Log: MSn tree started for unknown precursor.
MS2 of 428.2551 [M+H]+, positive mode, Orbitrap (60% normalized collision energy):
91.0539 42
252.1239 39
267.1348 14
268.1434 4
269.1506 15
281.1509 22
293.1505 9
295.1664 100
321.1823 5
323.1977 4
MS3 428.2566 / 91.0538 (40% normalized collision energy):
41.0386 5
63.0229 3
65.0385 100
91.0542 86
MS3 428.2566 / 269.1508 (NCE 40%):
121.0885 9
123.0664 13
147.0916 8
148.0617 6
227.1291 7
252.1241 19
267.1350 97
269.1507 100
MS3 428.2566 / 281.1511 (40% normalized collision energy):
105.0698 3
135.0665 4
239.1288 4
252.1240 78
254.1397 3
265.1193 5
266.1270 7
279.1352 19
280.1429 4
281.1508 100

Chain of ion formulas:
C25H30N7+, minus C18H23N7 gives C7H7+
C25H30N7+, minus C11H13N gives C14H17N6+
C25H30N7+, minus C10H13N gives C15H17N6+
Q: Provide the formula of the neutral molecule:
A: C25H29N7
Q: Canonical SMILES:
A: Cc1ccc(Nc2nc(N3CCN(Cc4ccccc4)CC3)nc3c2cnn3C)cc1C
